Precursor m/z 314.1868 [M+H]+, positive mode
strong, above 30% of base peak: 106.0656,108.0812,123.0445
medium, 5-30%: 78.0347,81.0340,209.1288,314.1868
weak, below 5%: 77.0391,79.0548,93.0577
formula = C18H23N3O2
precursor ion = C18H24N3O2+
groups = amide; tertiary amine; pyridine; piperazine; furan
smiles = Cc1cc(C(=O)N2CCN(C(C)c3cccnc3)CC2)c(C)o1
instrument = Bruker timsTOF Pro 2
collision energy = stepped 20/40/60 eV
ccs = 180.2
